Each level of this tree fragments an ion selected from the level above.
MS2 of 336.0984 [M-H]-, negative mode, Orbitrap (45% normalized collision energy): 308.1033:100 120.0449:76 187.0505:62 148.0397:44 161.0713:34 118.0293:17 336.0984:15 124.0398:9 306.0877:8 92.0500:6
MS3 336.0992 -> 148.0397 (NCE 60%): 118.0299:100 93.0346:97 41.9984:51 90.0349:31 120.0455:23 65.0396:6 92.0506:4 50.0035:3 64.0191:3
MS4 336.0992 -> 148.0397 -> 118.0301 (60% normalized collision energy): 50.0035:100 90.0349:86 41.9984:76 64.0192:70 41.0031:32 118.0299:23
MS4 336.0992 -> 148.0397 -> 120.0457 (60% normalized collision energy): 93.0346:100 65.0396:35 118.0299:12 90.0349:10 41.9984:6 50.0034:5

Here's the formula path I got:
C18H14N3O4- -(C10H8N2O2)-> C8H6NO2- -(CH2O)-> C7H4NO-
C18H14N3O4- -(C10H8N2O2)-> C8H6NO2- -(CO)-> C7H6NO-
Formula	C18H15N3O4
Smiles	O=C1CCc2cc(NC(=O)c3ccc4c(c3)OCC(=O)N4)ccc2N1
